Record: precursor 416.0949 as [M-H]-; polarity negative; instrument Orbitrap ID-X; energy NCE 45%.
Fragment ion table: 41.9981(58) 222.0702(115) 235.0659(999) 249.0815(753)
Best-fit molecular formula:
C19H20ClN5O2S
Annotated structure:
Cc1ccc(Cl)cc1NC(=O)Cn1cnc2nc(N3CCCCC3)sc2c1=O
